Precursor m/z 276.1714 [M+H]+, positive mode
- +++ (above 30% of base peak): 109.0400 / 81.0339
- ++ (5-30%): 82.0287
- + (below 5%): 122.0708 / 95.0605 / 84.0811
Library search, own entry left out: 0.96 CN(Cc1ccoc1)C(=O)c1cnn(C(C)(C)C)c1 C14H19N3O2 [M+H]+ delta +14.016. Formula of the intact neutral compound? C15H21N3O2. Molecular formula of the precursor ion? C15H22N3O2+. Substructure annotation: amide; furan; pyrazole. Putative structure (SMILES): Cc1c(C(=O)N(C)Cc2ccoc2)cnn1C(C)(C)C. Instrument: Bruker timsTOF Pro 2. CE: 60 eV. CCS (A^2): 166.7.
